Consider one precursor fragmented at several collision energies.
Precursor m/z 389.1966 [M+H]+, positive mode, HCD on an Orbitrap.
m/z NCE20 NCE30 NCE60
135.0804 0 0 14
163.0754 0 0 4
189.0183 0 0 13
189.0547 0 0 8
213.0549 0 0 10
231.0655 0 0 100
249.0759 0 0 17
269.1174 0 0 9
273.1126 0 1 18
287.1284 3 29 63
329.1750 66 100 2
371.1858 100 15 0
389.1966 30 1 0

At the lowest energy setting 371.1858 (C22H27O5+) is the base peak; at the highest, 231.0655 (C13H11O4+) is.
{"fragments": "371.1858 C22H27O5+; 329.1750 C20H25O4+; 287.1284 C17H19O4+; 273.1126 C16H17O4+; 249.0759 C13H13O5+; 231.0655 C13H11O4+", "formula": "C22H28O6", "smiles": "CCCC(CC(=O)O)c1c(O)c2c(c3c1OC(C)(C)C=C3)OC(C)C(C)C2=O", "name": "Calolongic acid", "main_genus": "Calophyllum"}
